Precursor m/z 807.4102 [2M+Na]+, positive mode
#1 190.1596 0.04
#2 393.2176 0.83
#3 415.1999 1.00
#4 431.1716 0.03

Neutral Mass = 392.2100
Formula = C24H28N2O3
Fragments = 415.1999 C24H28N2NaO3+; 190.1596 C13H20N+
Smiles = CCc1ccc(C2CCCN(C(=O)Cc3ccc(N4CCOC4=O)cc3)C2)cc1
Name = 3-(4-{2-[3-(4-ethylphenyl)piperidin-1-yl]-2-oxoethyl}phenyl)-1,3-oxazolidin-2-one
Instrument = Bruker timsTOF Pro 2
Collision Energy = stepped 20/40/60 eV
Ccs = 283.7
